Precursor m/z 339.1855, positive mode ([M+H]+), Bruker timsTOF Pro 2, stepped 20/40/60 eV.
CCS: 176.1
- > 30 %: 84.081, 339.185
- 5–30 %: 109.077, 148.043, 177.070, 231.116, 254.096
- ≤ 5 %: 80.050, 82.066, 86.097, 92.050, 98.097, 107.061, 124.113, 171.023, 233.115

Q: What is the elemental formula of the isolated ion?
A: C16H27N4O2S+
Q: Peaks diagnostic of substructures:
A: 84.081 = tetrahydropyridinium (piperidine type)
Q: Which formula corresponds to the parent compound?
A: C16H26N4O2S
Q: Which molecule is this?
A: 6-methyl-N-[1-(piperidine-1-sulfonyl)piperidin-4-yl]pyridin-2-amine
Q: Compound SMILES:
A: Cc1cccc(NC2CCN(S(=O)(=O)N3CCCCC3)CC2)n1
